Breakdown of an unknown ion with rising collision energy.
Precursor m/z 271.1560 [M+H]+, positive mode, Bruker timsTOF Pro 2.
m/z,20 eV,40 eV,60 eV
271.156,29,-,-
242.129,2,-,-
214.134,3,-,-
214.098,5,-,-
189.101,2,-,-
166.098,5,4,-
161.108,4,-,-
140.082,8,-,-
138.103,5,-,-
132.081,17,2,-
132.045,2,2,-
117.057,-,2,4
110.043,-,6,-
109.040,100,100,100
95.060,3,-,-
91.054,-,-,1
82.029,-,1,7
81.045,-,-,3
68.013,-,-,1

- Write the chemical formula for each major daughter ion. 132.081 C9H10N+; 109.040 C5H5N2O+
- From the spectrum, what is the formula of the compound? C15H18N4O
- What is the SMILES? CN1CCN(C(=O)c2cnn(C)c2)c2ccccc2C1
